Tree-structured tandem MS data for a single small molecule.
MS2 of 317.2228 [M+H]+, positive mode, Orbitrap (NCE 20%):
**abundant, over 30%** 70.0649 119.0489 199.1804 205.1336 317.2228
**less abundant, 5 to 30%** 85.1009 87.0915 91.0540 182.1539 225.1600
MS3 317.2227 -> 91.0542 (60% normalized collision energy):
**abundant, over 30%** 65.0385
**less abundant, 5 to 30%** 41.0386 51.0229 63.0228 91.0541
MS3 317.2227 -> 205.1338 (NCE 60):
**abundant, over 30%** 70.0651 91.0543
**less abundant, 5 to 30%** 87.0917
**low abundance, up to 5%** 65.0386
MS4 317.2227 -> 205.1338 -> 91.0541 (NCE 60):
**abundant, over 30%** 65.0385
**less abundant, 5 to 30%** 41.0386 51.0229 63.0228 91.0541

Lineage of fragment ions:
C19H29N2O2+ -(C12H22N2O2)-> C7H7+
C19H29N2O2+ -(C7H12O)-> C12H17N2O+ -(C5H10N2O)-> C7H7+
1. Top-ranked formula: C19H28N2O2
2. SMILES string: CC(C)CC(C)C(=O)NC1CCN(C(=O)C2C=CC=CC=C2)C1
